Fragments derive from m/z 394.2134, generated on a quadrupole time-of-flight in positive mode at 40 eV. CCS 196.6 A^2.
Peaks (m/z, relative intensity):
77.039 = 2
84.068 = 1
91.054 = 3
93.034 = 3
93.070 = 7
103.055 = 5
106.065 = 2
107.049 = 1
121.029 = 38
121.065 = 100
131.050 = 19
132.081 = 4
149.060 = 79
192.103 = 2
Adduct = [M+H]+
Neutral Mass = 393.2052
Precursor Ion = C23H28N3O3+
Fragments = 149.060 C9H9O2+; 121.065 C8H9O+; 121.029 C7H5O2+
Diagnostic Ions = 91.054 = benzyl/tropylium, 77.039 = phenyl
Formula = C23H27N3O3
Rdbe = 12
Groups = amide, lactam, tertiary amine, benzene ring, piperazine
Smiles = c1(C(=O)N2CCN(C3CCc4ccccc4NC3=O)CC2)ccccc1OCC
